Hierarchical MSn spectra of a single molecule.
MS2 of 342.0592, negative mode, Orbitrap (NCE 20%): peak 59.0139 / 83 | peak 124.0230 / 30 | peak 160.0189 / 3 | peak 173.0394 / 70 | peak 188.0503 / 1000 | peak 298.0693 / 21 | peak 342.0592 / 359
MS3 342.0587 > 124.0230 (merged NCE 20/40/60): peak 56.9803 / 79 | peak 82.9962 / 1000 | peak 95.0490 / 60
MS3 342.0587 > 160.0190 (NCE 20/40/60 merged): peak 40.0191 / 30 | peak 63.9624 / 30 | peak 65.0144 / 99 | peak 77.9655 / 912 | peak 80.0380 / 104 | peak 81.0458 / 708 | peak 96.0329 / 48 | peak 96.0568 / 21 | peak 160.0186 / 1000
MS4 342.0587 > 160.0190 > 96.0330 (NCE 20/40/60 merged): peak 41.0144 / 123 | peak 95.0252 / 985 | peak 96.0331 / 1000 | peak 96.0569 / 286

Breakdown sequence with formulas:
C13H16N3O4S2- -(C7H10N2O4S)-> C6H6NS-
ADDUCT: [M-H]-
FORMULA: C13H17N3O4S2
SMILES: N(C(CC(=O)O)c1ccsc1)S(=O)(=O)c1cn(CC)c(C)n1
